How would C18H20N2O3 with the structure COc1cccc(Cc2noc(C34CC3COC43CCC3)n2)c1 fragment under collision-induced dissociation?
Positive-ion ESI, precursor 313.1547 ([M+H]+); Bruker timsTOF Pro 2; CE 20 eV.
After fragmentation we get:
81.034: 26 (C5H5O+); 105.071: 26 (C8H9+); 121.065: 39 (C8H9O+); 123.081: 61 (C8H11O+); 151.076: 100; 163.087: 80 (C9H11N2O+); 189.066: 42 (C10H9N2O2+); 313.155: 71 (C18H21N2O3+)
